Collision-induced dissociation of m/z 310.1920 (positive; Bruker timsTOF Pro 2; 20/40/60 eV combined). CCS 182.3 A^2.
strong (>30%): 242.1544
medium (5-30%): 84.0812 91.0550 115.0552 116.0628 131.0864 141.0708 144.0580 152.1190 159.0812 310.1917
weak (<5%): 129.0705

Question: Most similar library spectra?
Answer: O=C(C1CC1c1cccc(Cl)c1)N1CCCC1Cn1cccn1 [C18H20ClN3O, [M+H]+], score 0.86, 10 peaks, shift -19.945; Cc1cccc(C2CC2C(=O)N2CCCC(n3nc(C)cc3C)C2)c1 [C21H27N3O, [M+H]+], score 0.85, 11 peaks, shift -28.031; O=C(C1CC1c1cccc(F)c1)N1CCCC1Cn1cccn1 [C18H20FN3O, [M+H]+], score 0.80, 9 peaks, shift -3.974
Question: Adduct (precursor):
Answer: [M+H]+
Question: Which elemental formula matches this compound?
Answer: C19H23N3O
Question: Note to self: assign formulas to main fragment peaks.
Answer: 242.1544 C16H20NO+; 159.0812 C11H11O+; 144.0580 C8H6N3+; 141.0708 C11H9+; 131.0864 C10H11+; 115.0552 C9H7+; 91.0550 C7H7+; 84.0812 C5H10N+
Question: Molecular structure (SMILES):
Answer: Cc1cccc(C2CC2C(=O)N2CCCC2Cn2cccn2)c1
